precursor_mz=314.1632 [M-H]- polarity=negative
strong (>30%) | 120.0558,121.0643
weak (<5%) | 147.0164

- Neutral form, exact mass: 315.1695
- What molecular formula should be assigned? C16H21N5O2
- Fragment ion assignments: 121.0643 C8H9O-, 120.0558 C6H6N3-
- What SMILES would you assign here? CN(C)c1ccc(NC(=O)NCc2cccnc2OCC)cn1
- Which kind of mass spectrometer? Bruker timsTOF Pro 2
- Energy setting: 60 eV
- Collision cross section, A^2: 187.9
